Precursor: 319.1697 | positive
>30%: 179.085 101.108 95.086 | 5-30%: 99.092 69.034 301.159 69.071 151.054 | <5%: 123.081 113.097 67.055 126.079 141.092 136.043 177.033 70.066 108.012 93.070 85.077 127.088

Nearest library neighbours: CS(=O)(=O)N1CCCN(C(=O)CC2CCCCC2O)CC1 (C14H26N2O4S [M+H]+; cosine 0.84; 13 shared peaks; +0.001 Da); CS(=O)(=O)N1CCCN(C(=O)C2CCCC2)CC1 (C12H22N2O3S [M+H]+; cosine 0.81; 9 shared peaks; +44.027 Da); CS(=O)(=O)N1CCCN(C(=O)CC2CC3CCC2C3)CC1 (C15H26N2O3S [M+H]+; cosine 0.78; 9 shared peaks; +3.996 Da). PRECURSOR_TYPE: [M+H]+. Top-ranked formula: C14H26N2O4S. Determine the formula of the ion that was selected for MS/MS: C14H27N2O4S+. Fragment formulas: 301.159 C14H25N2O3S+, 101.108 C5H13N2+, 99.092 C5H11N2+, 95.086 C7H11+, 69.034 C4H5O+. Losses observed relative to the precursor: H2O (water) to 301.159. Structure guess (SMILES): CC(C)C1OCCC1C(=O)N1CCCN(S(C)(=O)=O)CC1. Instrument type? Bruker timsTOF Pro 2. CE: 40 eV.
